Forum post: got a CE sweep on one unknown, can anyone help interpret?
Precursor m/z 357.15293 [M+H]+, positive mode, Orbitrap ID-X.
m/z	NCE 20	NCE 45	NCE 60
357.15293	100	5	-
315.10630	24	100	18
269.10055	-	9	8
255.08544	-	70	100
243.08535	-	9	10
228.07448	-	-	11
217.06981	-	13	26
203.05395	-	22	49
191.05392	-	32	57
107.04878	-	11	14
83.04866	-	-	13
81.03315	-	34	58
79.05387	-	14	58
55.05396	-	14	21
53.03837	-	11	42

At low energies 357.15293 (C16H20F3N4O2+) dominates the spectrum; 255.08544 (C11H10F3N4+) does so at high energies.
Question: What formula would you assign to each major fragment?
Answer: 315.10630 C13H14F3N4O2+, 255.08544 C11H10F3N4+, 243.08535 C10H10F3N4+, 228.07448 C10H9F3N3+, 217.06981 C8H8F3N4+, 203.05395 C7H6F3N4+, 191.05392 C6H6F3N4+, 107.04878 C7H7O+
Question: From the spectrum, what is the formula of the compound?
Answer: C16H19F3N4O2
Question: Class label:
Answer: Organic nitrogen compounds > Organonitrogen compounds > Amines
Question: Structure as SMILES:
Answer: CC1CCN1c1nc(N2CC3C(CC(=O)O)C3C2)cc(C(F)(F)F)n1
Question: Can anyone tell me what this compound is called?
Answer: Ketohexokinase inhibitor 1
